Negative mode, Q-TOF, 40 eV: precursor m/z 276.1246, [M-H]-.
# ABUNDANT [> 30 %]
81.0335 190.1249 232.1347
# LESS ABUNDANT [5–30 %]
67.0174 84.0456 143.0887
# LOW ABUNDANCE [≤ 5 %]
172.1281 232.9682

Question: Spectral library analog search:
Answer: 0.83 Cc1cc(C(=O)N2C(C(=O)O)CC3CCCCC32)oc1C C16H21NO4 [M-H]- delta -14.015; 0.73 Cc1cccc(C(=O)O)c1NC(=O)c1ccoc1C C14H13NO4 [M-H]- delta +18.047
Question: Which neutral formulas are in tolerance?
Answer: C15H19NO4 (+1.7 ppm), C16H20FNS (+6.6 ppm), C15H20ClN3 (-9.7 ppm); 15 CHNOPSFCl formulas within 10 ppm
Question: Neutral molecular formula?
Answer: C15H19NO4
Question: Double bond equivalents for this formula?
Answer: 7
Question: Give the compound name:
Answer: 1-(5-methylfuran-2-carbonyl)-octahydro-1H-indole-2-carboxylic acid
Question: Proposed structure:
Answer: Cc1ccc(C(=O)N2C(C(=O)O)CC3CCCCC32)o1
